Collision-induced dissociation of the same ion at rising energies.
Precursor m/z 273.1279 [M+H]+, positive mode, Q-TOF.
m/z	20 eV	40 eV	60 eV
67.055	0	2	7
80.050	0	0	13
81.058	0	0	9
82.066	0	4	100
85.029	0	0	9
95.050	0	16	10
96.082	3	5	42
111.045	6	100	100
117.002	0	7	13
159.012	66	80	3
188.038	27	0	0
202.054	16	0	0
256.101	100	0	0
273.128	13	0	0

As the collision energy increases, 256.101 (C12H18NO3S+) gives way to 82.066 (C5H8N+) as the dominant ion.
Determine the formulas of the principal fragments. 256.101 C12H18NO3S+, 202.054 C8H12NO3S+, 188.038 C7H10NO3S+, 159.012 C6H7O3S+, 117.002 C4H5O2S+, 96.082 C6H10N+, 95.050 C6H7O+, 82.066 C5H8N+
Deduce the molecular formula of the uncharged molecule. C12H20N2O3S
What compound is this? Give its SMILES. Cc1cc(S(=O)(=O)N2CCC(N)CC2C)c(C)o1
Compound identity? 1-[(2,5-dimethylfuran-3-yl)sulfonyl]-2-methylpiperidin-4-amine
